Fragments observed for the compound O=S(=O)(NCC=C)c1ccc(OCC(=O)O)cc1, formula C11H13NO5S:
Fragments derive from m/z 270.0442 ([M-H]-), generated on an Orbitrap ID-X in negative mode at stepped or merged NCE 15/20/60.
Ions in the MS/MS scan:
strong (>30%): 212.038 [C9H10NO3S-] 93.034 [C6H5O-]
medium (5-30%): 108.021 107.037 92.026 [C6H4O-]
weak (<5%): 270.044 [C11H12NO5S-] 63.962 [O2S-] 155.988 [C6H4O3S-]
